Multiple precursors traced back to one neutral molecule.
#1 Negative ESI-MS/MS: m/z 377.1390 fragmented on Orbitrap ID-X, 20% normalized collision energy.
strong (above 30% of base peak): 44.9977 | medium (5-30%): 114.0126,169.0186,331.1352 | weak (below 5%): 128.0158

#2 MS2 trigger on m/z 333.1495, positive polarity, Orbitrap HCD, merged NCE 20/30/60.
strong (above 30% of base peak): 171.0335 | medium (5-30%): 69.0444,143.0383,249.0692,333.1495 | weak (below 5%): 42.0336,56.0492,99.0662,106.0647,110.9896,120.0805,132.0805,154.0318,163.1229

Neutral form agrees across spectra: 332.1408 from 377.1390 as [M+HCOO]-, 332.1422 from 333.1495 as [M+H]+.
Question: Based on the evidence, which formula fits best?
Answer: C15H20N6OS
Question: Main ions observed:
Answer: from the [M+HCOO]- precursor, 331.1352 C15H19N6OS-; 169.0186 C5H5N4OS-; 114.0126 C3H4N3S-
Question: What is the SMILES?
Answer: Cc1nnc(SCC(=O)N2CCN(c3ccccc3)CC2)n1N
